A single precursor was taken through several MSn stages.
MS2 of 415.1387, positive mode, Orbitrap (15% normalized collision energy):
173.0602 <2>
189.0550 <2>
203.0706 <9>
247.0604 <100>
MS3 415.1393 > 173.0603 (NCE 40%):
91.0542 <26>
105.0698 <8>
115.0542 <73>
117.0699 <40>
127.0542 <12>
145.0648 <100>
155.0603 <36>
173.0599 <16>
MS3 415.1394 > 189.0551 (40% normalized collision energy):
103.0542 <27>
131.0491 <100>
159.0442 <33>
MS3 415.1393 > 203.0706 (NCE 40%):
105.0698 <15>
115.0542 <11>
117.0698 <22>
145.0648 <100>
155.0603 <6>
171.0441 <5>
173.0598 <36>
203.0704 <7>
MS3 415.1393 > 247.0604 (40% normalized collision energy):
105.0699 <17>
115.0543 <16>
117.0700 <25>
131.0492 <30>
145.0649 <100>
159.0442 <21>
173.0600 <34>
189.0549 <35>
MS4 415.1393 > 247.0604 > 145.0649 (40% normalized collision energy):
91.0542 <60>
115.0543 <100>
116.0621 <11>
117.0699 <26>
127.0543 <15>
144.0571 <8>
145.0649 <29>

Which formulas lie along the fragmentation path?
C22H23O8+ -(C11H14O6)-> C11H9O2+
C22H23O8+ -(C11H14O5)-> C11H9O3+
C22H23O8+ -(C10H12O5)-> C12H11O3+
C22H23O8+ -(C9H12O3)-> C13H11O5+ -(C3H2O4)-> C10H9O+
adduct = [M+H]+
formula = C22H22O8
np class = Shikimates and Phenylpropanoids; Lignans; Arylnaphthalene and aryltetralin lignans
smiles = COc1cc(C2c3cc4c(c(O)c3CC3COC(=O)C32)OCO4)cc(OC)c1OC
name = beta-Peltatin
